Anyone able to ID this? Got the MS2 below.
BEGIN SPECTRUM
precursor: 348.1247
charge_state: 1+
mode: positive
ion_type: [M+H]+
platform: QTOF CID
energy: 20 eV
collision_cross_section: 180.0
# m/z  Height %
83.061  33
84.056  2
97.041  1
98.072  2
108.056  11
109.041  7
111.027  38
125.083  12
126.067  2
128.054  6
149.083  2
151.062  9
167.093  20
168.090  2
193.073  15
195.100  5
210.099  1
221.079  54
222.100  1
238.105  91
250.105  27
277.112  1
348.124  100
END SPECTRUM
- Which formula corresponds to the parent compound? C14H17N7O2S
- Write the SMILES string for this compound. Cc1nc(Cn2nnc(NC(=O)NCCc3cccs3)c2C)no1
